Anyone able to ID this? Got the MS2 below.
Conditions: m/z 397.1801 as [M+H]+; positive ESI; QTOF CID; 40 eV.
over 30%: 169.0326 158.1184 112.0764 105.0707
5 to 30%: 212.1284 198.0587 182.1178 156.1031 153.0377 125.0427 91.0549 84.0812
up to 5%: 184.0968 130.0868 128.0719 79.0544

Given [M+H]+, one obtains M = 397.1801 - 1.0073 = 396.1728 Da.
Formula: C19H28N2O5S, +2.3 ppm, RDBE 7 (one of 109 candidates at 10 ppm).
The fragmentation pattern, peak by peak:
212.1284 C11H18NO3+, loss of C8H11NO2S
198.0587 C9H12NO2S+, loss of C10H17NO3
169.0326 C8H9O2S+, loss of C11H20N2O3
158.1184 C8H16NO2+, loss of C11H13NO3S
153.0377 C8H9OS+, loss of C11H20N2O4
125.0427 C7H9S+, loss of C12H20N2O5
112.0764 C6H10NO+, loss of C13H19NO4S
105.0707 C8H9+, loss of C11H20N2O5S
84.0812 C5H10N+, loss of C14H19NO5S; tetrahydropyridinium (piperidine type)
Portions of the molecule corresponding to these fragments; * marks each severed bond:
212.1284 *CCC(=O)N1CCC(C(=O)OCC)CC1
198.0587 *CNS(=O)(=O)c1cc(C)ccc1C
169.0326 *S(=O)(=O)c1cc(C)ccc1C
158.1184 *N1CCC(C(=O)OCC)CC1
With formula C19H28N2O5S, the structure that explains the spectrum is CCOC(=O)C1CCN(C(=O)CCNS(=O)(=O)c2cc(C)ccc2C)CC1.
